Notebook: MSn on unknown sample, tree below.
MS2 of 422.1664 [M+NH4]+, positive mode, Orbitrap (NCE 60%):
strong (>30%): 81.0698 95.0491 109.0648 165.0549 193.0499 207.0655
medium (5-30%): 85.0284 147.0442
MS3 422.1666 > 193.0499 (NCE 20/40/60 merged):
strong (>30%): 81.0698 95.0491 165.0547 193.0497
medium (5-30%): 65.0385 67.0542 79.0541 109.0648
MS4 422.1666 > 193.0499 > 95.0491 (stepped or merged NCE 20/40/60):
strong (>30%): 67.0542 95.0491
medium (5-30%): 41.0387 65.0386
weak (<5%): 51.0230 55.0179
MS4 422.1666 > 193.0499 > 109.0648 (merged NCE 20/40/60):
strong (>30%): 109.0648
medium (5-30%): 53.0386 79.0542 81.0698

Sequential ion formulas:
C17H28NO11+ -(C7H19NO7)-> C10H9O4+ -(C4H2O3)-> C6H7O+
C17H28NO11+ -(C7H19NO7)-> C10H9O4+ -(C3O3)-> C7H9O+
Question: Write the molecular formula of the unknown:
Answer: C17H24O11
Question: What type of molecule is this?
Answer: Lipids and lipid-like molecules > Prenol lipids > Terpene glycosides
Question: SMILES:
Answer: COC(=O)C1=COC(OC2OC(CO)C(O)C(O)C2O)C2C(C)CC(=O)C12O
Question: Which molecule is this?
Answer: Hastatoside
